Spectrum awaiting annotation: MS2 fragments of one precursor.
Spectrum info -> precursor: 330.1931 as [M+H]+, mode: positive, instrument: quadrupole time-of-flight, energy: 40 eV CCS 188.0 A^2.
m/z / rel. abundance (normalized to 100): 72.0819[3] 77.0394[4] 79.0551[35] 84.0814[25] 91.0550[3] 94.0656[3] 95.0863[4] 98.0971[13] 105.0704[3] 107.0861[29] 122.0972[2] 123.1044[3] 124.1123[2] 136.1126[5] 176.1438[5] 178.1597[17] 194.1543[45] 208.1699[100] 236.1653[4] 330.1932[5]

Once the [M+H]+ adduct is accounted for, M = 330.1931 - 1.0073 = 329.1858 Da.
Of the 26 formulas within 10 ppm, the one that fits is C17H23N5O2 (+2.0 ppm, RDBE 9).
Interpreting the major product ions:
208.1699 C13H22NO+, loss of C4H2N4O
194.1543 C12H20NO+, loss of C5H4N4O
107.0861 C8H11+, loss of C9H13N5O2
84.0814 C5H10N+, loss of C12H14N4O2
79.0551 C6H7+, loss of C11H17N5O2
Explained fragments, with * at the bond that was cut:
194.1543 *N1CC(C)(C)OC2(CC3CCC2C3)C1
107.0861 *CC1(*)CC2CCC1C2
79.0551 *CC1CCC(*)C1
So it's CC1(C)CN(C(=O)Cn2cnc(C#N)n2)CC2(CC3CCC2C3)O1, which fits C17H23N5O2.
